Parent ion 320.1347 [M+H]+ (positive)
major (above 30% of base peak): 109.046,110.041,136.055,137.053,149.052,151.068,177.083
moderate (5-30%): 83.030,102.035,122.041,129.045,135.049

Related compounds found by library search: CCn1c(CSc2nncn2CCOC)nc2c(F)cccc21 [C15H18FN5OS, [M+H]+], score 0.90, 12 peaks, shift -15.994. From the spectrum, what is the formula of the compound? C15H18FN5S. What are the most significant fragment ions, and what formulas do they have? 177.083 C10H10FN2+; 149.052 C8H6FN2+; 109.046 C7H6F+. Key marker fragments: 109.046 = fluorobenzyl. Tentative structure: CCc1nnc(SCc2nc3c(F)cccc3n2CC)n1C. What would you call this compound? 1-ethyl-2-{[(5-ethyl-4-methyl-4H-1,2,4-triazol-3-yl)sulfanyl]methyl}-4-fluoro-1H-1,3-benzodiazole. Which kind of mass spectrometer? Bruker timsTOF Pro 2. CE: 60 eV. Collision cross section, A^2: 173.4.
